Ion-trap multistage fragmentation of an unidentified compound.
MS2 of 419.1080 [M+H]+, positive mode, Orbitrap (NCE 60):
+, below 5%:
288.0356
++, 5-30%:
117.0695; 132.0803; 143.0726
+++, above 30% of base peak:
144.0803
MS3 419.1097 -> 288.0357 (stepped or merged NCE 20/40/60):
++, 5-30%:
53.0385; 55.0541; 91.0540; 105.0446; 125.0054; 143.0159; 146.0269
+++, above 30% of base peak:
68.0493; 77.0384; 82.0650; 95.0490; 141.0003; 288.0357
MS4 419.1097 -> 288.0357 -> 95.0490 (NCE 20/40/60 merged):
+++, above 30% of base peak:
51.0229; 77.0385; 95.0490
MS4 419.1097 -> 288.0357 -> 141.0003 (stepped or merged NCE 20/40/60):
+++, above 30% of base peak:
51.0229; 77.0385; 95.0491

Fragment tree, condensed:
C20H23N2O4S2+ -(C9H9N)-> C11H14NO4S2+ -(C5H9NO2S)-> C6H5O2S+
Question: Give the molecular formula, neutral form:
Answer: C20H22N2O4S2
Question: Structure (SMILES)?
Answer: C1C(S(=O)(=O)c2ccccc2)C(NCCc2c[nH]c3ccccc23)CS1(=O)=O
